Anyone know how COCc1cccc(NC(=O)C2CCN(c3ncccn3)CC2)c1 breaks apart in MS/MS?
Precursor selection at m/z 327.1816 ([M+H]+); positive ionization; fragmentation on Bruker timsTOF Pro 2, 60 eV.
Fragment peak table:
79.030 33
81.045 10
89.039 6
96.057 10
106.041 11
108.057 100
119.062 5
120.057 9
133.064 6
134.072 86
145.072 8
146.072 9
147.079 5
160.088 33
162.104 15
172.087 9
CCS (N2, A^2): 174.8
